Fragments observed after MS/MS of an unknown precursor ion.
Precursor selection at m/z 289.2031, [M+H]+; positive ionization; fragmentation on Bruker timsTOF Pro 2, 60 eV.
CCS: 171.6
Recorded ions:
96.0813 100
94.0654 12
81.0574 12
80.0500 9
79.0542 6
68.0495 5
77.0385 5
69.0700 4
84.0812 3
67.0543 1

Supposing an [M+H]+ ion, M works out to 289.2031 - 1.0073 = 288.1958 Da.
formula_candidates=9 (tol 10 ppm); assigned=C16H24N4O; error=+2.8 ppm; rdbe=7
Explaining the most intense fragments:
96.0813 C6H10N+, loss of C10H15N3O
94.0654 C6H8N+, loss of C10H17N3O
81.0574 C5H7N+, loss of C11H18N3O
80.0500 C5H6N+, loss of C11H19N3O
79.0542 C6H7+, loss of C10H18N4O
Final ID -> CC(C)(C)c1cnc(CN2CCCC2Cn2cccn2)o1 | C16H24N4O
